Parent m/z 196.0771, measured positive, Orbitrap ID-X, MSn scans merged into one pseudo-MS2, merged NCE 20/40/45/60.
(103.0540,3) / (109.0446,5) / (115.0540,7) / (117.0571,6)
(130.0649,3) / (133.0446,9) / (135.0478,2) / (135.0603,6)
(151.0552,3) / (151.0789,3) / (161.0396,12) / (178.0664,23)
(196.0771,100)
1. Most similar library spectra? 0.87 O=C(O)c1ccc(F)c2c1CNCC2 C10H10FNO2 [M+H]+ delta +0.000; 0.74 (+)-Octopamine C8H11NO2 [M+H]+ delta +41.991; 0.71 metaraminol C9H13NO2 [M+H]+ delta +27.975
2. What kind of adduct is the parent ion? [M+H]+
3. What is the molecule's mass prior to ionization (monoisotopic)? 195.0696
4. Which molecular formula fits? C10H10FNO2
5. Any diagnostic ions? 109.0446 = fluorobenzyl
6. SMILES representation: O=C(O)c1cc(F)cc2c1CNCC2
